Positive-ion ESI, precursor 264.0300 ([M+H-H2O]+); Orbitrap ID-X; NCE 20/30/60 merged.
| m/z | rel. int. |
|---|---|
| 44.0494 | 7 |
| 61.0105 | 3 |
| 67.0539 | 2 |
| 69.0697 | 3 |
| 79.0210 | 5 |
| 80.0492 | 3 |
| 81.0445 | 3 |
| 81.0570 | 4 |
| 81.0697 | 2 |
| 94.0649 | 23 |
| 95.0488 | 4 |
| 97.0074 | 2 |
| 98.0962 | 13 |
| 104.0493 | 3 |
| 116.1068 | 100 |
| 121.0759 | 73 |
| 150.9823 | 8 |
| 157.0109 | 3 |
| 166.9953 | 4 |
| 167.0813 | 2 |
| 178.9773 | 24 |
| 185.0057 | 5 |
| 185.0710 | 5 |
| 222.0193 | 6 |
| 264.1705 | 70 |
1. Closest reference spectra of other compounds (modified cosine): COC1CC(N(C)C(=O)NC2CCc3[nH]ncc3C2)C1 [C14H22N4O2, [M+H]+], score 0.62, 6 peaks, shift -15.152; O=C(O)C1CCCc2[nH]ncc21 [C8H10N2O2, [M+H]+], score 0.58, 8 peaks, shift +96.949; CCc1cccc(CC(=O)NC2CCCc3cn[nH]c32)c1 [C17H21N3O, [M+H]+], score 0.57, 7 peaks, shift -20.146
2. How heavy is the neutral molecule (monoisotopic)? 281.0333
3. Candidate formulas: C16H11NS2 (0.0 ppm), C10H10F3NO3S (-0.2 ppm), C9H13Cl2N3O3 (-0.4 ppm), C6H9F2N7S2 (+1.4 ppm); 21 CHNOPSFCl formulas within 5 ppm
4. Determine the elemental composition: C10H10F3NO3S
5. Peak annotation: 222.0193 C8H7F3NOS+, 178.9773 C6H2F3OS+, 150.9823 C5H2F3S+, 44.0494 C2H6N+
6. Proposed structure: O=C(O)CCN(C)C(=O)c1ccsc1C(F)(F)F
